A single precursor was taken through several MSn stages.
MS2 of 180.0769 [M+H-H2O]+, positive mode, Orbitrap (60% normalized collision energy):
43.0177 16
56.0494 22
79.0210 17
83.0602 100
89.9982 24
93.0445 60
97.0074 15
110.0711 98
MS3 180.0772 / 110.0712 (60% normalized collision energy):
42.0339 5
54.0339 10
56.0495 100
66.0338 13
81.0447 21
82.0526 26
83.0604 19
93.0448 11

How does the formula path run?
C8H10N3O2+, minus C3H2O2 gives C5H8N3+
1. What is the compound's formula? C8H11N3O3
2. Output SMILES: CC(=O)NC(Cc1cnc[nH]1)C(=O)O
3. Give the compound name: N-Acetyl-L-histidine
4. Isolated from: Caenorhabditis elegans
